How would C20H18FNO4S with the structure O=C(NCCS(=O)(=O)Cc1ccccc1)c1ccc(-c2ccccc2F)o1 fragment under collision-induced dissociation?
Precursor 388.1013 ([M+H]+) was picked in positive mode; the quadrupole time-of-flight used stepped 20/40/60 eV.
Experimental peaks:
+++ [above 30% of base peak]:
91.055	133.045	189.035	253.103
++ [5-30%]:
163.056	388.102
+ [below 5%]:
232.077	252.094	279.081	280.044	370.091
Collision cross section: 191.2
